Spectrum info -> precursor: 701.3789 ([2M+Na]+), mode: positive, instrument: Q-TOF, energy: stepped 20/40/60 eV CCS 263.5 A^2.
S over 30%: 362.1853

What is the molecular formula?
C20H25N3O2
